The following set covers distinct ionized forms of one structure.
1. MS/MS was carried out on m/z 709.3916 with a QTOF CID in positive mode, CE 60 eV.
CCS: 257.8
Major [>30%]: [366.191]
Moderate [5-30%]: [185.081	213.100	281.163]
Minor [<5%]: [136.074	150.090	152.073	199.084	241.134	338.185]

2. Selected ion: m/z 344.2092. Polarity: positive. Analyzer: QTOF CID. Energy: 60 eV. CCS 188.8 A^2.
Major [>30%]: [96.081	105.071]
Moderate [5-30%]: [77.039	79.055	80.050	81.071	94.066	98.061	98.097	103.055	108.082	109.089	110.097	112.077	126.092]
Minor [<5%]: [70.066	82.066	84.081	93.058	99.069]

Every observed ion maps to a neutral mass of 343.2012 from 709.3916 as [2M+Na]+, 343.2019 from 344.2092 as [M+H]+.
{"formula": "C18H25N5O2", "fragments": "from the [2M+Na]+ precursor, 366.191 C18H25N5NaO2+, 281.163 C16H22N2NaO+, 213.100 C11H14N2NaO+, 150.090 C7H13NNaO+", "smiles": "Cc1cccc(CNC(=O)CN2CCCC(O)(Cn3ccnn3)C2)c1"}
